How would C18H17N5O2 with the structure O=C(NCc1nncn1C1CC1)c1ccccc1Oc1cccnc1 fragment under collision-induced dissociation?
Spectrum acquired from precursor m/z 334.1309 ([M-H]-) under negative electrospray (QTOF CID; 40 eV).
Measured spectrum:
81.0460 = 100, 174.0777 = 71,
93.0341 = 17 <C6H5O->, 225.0665 = 15 <C13H9N2O2->,
197.0721 = 8 <C12H9N2O->, 133.0757 = 8,
121.0285 = 7 <C7H5O2->, 93.0454 = 7 <C5H5N2->,
172.0637 = 5, 214.1096 = 4,
121.0642 = 4, 94.0297 = 4 <C5H4NO->,
131.0493 = 3, 198.0546 = 2 <C12H8NO2->
Ion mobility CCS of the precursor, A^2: 174.5
